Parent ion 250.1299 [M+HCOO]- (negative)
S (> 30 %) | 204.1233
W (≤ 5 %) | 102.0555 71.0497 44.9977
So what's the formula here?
C9H19NO4
Assign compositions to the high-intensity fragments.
204.1233 C9H18NO4-
Inferred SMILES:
CC(C)(CO)C(O)C(=O)NCCCO
Which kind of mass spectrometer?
Orbitrap ID-X
Collision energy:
NCE 20%
